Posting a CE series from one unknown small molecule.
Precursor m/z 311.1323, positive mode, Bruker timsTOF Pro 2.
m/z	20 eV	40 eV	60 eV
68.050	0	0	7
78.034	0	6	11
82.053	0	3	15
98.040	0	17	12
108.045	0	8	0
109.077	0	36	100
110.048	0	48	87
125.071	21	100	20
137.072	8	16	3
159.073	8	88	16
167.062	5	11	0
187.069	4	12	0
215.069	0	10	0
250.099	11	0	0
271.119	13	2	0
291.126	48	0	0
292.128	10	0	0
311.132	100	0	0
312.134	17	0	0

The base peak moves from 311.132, C14H17F2N4O2+, at the lowest energy to 109.077, C6H9N2+, at the highest.
{"adduct": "[M+H]+", "fragments": "291.126 C14H16FN4O2+; 271.119 C14H15N4O2+; 187.069 C8H9F2N2O+; 167.062 C8H8FN2O+; 159.073 C7H9F2N2+; 125.071 C6H9N2O+; 110.048 C5H6N2O+; 109.077 C6H9N2+", "formula": "C14H16F2N4O2", "smiles": "COc1cccnc1NC(=O)Cc1c(C)nn(C(F)F)c1C", "name": "2-[1-(difluoromethyl)-3,5-dimethyl-1H-pyrazol-4-yl]-N-(3-methoxypyridin-2-yl)acetamide"}
